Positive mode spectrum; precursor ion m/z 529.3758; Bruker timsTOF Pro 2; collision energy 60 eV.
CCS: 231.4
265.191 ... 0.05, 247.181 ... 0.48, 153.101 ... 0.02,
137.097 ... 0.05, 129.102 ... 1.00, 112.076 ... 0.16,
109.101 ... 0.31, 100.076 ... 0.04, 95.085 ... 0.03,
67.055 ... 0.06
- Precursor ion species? [2M+H]+
- Formula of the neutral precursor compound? C15H24N2O2
- Label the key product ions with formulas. 265.191 C15H25N2O2+; 247.181 C15H23N2O+; 137.097 C9H13O+; 129.102 C6H13N2O+; 112.076 C6H10NO+; 109.101 C8H13+; 100.076 C5H10NO+; 67.055 C5H7+
- Annotated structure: O=C(CC1CC2CCC1C2)NCCC1CCC(=O)N1
